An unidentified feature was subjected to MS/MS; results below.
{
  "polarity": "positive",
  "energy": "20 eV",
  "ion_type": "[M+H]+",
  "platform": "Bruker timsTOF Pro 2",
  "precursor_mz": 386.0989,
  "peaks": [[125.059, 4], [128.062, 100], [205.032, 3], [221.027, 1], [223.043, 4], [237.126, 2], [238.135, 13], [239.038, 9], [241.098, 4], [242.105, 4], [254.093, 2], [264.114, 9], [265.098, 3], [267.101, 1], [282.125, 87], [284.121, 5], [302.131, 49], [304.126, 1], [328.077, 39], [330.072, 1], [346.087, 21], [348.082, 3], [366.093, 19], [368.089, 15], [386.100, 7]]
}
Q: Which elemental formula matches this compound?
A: C16H17F2N3O4S
Q: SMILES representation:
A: Cc1[nH]nc(C(F)F)c1NS(=O)(=O)c1cc(C(=O)O)cc2c1CCCC2
